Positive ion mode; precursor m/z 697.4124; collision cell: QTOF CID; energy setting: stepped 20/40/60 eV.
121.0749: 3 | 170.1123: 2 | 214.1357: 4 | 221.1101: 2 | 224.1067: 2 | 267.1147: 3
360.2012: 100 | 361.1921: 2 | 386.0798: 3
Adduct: [2M+Na]+
Formula: C16H27N5O3
Precursor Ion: C32H54N10NaO6+
Fragments: 360.2012 C16H27N5NaO3+, 121.0749 C7H9N2+
Smiles: COCCN1C(=O)NC2CN(Cc3c(C)nn(C)c3OC)CCC21
